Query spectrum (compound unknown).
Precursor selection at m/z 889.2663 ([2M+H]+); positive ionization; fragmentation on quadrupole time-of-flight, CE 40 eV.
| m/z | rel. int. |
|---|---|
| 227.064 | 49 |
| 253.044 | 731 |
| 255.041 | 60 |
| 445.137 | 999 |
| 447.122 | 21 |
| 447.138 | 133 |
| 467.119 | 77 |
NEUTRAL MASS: 444.1290
FRAGMENTS: 253.044 C14H9N2OS+; 227.064 C13H11N2S+
FORMULA: C21H24N4O3S2
SMILES: c1ccc(-c2nn(-c3ccccc3)cc2C(=O)NCC2CCN(S(C)(=O)=O)CC2)s1
